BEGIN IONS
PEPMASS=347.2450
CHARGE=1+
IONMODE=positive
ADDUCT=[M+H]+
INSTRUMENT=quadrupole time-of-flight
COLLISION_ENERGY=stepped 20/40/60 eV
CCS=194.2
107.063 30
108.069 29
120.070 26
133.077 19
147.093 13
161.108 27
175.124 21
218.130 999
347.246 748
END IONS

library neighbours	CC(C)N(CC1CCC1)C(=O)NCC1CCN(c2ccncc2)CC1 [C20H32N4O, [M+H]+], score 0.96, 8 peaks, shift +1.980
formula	C19H30N4O2
smiles	CCC1(C)CN(C(=O)NCC2CCN(c3ccncc3)CC2)CCO1
